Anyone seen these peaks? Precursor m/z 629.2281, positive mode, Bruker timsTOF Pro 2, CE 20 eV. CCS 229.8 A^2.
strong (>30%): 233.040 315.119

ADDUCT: [2M+H]+
FORMULA: C14H19FN2O3S
